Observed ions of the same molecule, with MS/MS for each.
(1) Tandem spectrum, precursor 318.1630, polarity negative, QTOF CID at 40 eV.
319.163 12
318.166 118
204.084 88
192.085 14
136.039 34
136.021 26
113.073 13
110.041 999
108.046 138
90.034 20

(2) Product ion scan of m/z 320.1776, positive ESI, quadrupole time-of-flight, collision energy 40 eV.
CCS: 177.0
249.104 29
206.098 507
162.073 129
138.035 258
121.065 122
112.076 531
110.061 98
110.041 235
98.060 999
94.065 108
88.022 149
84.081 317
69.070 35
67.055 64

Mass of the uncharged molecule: 319.1703 from 318.1630 as [M-H]-, 319.1703 from 320.1776 as [M+H]+.
Which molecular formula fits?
C17H22FN3O2
Main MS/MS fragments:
from the [M+H]+ precursor, 206.098 C12H13FNO+, 138.035 C7H5FNO+, 112.076 C6H10NO+, 98.060 C5H8NO+, 84.081 C5H10N+
SMILES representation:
O=C(Nc1ccc(F)cc1)C1CCN(C(=O)N2CCCC2)CC1
